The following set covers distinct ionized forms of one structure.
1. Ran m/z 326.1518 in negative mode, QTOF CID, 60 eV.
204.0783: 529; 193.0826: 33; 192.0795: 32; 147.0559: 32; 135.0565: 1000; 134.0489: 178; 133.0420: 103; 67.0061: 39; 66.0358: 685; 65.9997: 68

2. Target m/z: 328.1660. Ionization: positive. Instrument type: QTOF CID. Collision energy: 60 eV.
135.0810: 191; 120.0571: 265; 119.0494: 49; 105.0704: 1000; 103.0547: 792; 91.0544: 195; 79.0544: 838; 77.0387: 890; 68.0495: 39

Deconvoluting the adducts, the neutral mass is 327.1591 from 326.1518 as [M-H]-; 327.1587 from 328.1660 as [M+H]+.
Question: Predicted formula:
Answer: C18H21N3O3
Question: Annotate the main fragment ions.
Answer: from the [M+H]+ precursor, 120.0571 C6H6N3+; 105.0704 C8H9+; 103.0547 C8H7+; 79.0544 C6H7+; 77.0387 C6H5+
Question: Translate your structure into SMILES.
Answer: COc1ccccc1CCN(C)C(=O)c1cc(=O)[nH]c(C2CC2)n1
